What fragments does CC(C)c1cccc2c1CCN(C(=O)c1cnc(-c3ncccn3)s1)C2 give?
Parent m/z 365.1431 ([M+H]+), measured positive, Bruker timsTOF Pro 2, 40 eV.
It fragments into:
| m/z | rel. int. | ion |
|---|---|---|
| 86.991 | 14 |  |
| 106.041 | 11 |  |
| 159.117 | 23 | C12H15+ |
| 162.013 | 14 | C7H4N3S+ |
| 164.028 | 78 | C7H6N3S+ |
| 174.128 | 57 | C12H16N+ |
| 184.076 | 15 | C12H10NO+ |
| 190.008 | 38 | C8H4N3OS+ |
| 192.024 | 23 | C8H6N3OS+ |
| 219.034 | 52 | C9H7N4OS+ |
| 226.124 | 45 |  |
| 365.143 | 100 | C20H21N4OS+ |
Collision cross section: 193.1
